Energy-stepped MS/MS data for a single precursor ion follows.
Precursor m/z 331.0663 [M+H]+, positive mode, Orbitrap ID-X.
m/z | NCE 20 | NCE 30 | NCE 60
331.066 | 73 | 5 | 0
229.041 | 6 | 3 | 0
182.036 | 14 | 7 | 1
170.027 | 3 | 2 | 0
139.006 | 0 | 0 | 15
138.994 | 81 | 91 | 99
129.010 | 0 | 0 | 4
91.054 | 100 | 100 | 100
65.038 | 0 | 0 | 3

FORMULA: C17H15ClN2OS
SMILES: O=C(c1ccccc1Cl)N1CCN=C1SCc1ccccc1
